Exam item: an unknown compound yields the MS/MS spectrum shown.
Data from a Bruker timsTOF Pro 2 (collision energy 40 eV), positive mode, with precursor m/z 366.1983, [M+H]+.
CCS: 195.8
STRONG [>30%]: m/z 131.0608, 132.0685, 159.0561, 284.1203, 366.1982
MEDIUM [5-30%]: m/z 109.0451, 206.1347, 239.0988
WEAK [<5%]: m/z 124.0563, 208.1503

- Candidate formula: C22H24FN3O
- Predicted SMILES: O=C(Cc1c[nH]c2ncccc12)N(Cc1ccccc1F)C1CCCCC1
- Which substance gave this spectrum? N-cyclohexyl-N-[(2-fluorophenyl)methyl]-2-{1H-pyrrolo[2,3-b]pyridin-3-yl}acetamide
